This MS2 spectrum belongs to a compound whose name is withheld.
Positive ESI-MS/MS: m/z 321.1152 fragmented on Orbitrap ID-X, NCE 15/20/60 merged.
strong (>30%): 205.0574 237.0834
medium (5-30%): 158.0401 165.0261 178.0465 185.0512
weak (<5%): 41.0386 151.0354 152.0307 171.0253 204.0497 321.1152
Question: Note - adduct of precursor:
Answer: [M+H]+
Question: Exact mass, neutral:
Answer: 320.1085
Question: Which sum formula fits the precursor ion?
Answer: C15H15F2N4O2+
Question: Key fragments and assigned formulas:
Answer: 237.0834 C12H11F2N2O+; 205.0574 C11H7F2N2+; 185.0512 C11H6FN2+; 178.0465 C10H6F2N+; 165.0261 C8H3F2N2+
Question: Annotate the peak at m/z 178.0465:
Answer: C10H6F2N+
Question: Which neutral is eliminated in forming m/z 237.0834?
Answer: C3H4N2O
Question: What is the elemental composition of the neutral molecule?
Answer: C15H14F2N4O2
Question: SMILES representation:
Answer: C1(OC)CC(c2nnc(C)o2)N(c2c(F)cc(C#N)cc2F)C1
